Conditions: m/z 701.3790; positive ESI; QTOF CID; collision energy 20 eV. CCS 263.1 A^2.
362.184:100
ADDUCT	[2M+Na]+
FORMULA	C20H25N3O2
FRAGMENTS	362.184 C20H25N3NaO2+
